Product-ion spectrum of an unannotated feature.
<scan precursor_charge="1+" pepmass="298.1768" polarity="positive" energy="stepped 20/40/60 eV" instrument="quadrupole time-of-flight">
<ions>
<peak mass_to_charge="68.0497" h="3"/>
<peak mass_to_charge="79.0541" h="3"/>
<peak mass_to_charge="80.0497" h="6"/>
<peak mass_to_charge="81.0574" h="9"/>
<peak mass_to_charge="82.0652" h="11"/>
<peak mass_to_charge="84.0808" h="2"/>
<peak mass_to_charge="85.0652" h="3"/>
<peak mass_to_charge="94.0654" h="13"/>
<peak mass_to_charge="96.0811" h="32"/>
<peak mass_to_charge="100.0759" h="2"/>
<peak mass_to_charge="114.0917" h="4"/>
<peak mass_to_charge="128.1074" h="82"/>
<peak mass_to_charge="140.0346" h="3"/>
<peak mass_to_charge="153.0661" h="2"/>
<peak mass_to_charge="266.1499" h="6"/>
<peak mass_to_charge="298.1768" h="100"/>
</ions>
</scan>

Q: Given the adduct [M+H]+, what is the neutral mass? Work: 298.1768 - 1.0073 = 297.1695 Da.
With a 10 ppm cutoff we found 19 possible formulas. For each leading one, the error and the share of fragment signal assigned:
C14H23N3O4 +2.2 ppm, 100%
C12H25F2N3OS +3.0 ppm, 87%
C12H20FN7O -6.1 ppm, 94%
The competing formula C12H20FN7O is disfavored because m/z 140.0346, explained by C14H23N3O4 as C6H6NO3+, is not a subformula ion of it.
Formula C14H23N3O4 matches the most product ion signal (+2.2 ppm, 5 rings plus double bonds).
Explaining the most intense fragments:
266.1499 C13H20N3O3+, loss of methanol (CH4O)
128.1074 C7H14NO+, loss of C7H10N2O3
96.0811 C6H10N+, loss of C8H14N2O4
94.0654 C6H8N+, loss of C8H16N2O4
82.0652 C5H8N+, loss of C9H16N2O4
81.0574 C5H7N+, loss of C9H17N2O4
80.0497 C5H6N+, loss of C9H18N2O4
Portions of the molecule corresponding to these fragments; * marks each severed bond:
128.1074 *CC1CC(OC)CN1C
96.0811 *CC1CC(*)CN1C
94.0654 *CC1CC(*)CN1C
82.0652 *C1CC(*)N(C)C1
Formula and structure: C14H23N3O4; COCc1cc(C(=O)N(C)CC2CC(OC)CN2C)no1
